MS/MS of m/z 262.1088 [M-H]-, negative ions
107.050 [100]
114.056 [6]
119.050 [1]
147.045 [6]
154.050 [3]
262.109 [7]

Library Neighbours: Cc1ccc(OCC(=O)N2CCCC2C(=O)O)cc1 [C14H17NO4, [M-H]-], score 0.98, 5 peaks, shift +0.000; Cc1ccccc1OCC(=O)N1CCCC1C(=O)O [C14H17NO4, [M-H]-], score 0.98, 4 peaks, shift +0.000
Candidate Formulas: C14H17NO4 (+1.2 ppm), C7H17N7O2S (-1.4 ppm), C8H18N5O3P (+5.1 ppm), C7H14FN7O3 (+7.1 ppm); 14 CHNOPSFCl formulas within 10 ppm
Formula: C14H17NO4
Precursor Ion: C14H16NO4-
Fragments: 147.045 C9H7O2-, 114.056 C5H8NO2-, 107.050 C7H7O-
Rdbe: 7
Name: (2R)-1-[2-(3-methylphenoxy)acetyl]pyrrolidine-2-carboxylic acid
Smiles: Cc1cccc(OCC(=O)N2CCCC2C(=O)O)c1
Instrument: Bruker timsTOF Pro 2
Collision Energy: 20 eV
Ccs: 164.0
